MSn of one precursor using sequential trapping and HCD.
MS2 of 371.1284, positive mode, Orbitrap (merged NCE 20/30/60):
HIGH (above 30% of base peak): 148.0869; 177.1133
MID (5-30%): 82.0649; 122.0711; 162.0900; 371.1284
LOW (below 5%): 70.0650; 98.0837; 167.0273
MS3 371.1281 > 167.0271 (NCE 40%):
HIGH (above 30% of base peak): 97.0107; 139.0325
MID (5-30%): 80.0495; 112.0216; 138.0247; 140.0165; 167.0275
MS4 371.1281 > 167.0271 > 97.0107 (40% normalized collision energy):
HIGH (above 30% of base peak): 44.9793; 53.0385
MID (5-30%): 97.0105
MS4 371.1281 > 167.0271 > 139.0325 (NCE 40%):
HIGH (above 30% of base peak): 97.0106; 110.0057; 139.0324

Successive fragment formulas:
C17H19N6O2S+ -(C10H12N4O)-> C7H7N2OS+ -(CO)-> C6H7N2S+
Precursor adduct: [M+H]+
Candidate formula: C17H18N6O2S
Translate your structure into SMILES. O=C(CN1CCN(c2cnccn2)CC1)Nc1nc(-c2ccco2)cs1
